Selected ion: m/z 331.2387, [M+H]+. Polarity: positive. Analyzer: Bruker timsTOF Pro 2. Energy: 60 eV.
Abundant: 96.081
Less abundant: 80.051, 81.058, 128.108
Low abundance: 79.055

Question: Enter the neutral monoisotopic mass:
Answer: 330.2307
Question: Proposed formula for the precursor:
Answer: C20H31N2O2+
Question: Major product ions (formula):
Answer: 128.108 C7H14NO+; 96.081 C6H10N+; 81.058 C5H7N+
Question: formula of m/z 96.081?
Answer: C6H10N+
Question: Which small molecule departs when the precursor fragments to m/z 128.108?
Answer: C13H17NO
Question: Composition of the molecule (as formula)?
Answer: C20H30N2O2
Question: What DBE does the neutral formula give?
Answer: 7
Question: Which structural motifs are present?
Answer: amide; methoxy; tertiary amine; benzene ring; piperidine; pyrrolidine
Question: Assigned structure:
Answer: COC1CN(C)C(C)(C(=O)N2CCC(Cc3ccccc3)CC2)C1
